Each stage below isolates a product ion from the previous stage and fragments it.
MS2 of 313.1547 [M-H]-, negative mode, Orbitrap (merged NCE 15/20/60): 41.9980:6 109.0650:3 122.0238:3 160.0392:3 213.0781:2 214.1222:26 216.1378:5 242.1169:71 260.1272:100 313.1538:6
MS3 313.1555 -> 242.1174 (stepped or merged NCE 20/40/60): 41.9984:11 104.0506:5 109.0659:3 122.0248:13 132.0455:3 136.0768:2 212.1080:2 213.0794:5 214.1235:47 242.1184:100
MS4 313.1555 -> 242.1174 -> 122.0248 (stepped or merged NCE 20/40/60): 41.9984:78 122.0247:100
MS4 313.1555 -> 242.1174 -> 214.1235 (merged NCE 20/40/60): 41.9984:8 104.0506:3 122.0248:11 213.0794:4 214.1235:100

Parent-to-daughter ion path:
C18H21N2O3- -(C3H5NO)-> C15H16NO2- -(CO)-> C14H16NO-
What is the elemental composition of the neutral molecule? C18H22N2O3
Predicted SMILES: N#CCCN(Cc1ccccc1)C(=O)C1CCCCC1C(=O)O
